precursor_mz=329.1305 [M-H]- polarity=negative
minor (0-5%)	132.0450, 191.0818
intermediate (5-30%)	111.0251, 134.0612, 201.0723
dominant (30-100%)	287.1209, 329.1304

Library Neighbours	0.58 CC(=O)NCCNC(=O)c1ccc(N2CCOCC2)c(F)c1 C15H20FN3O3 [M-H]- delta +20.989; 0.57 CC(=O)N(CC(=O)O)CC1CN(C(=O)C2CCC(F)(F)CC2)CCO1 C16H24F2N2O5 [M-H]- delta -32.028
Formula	C18H19FN2O3
Groups	amide, benzene ring, aryl fluoride
Smiles	CC(=O)NCC(=O)NCc1ccc(Oc2ccc(F)cc2)c(C)c1
Instrument	Bruker timsTOF Pro 2
Collision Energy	stepped 20/40/60 eV
Ccs	189.9
